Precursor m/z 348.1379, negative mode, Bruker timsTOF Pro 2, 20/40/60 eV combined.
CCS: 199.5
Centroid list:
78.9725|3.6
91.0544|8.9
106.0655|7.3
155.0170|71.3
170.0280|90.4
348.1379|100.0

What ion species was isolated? [M-H]-. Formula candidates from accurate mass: C12H24ClN7OS (+0.1 ppm), C16H25ClFNO4 (-1.3 ppm), C17H23N3O3S (-2.4 ppm); 62 CHNOPSFCl formulas within 10 ppm. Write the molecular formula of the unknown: C17H23N3O3S. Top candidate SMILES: Cc1ccccc1S(=O)(=O)NCC1CCCOC1c1cnn(C)c1.
